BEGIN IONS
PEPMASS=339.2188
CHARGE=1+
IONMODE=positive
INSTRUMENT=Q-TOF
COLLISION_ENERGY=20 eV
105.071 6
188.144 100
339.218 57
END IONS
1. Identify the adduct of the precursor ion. [M+H]+
2. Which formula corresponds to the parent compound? C20H26N4O
3. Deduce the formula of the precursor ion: C20H27N4O+
4. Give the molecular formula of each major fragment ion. 188.144 C13H18N+, 105.071 C8H9+
5. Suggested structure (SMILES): Cc1cccc(CN2CCCCC2C(=O)NCc2ccnc(C)n2)c1
